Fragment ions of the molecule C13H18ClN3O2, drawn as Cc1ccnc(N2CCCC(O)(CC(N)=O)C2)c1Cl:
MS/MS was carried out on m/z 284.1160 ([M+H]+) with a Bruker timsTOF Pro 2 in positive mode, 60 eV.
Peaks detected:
strong (>30%): 77.0388 [C6H5+] 90.0340 [C6H4N+] 126.0107 [C6H5ClN+] 143.0373 [C6H8ClN2+] 155.0377 [C7H8ClN2+]
medium (5-30%): 79.0545 [C6H7+] 80.0505 [C5H6N+] 98.9998 205.0532 [C11H10ClN2+]
CCS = 158.6
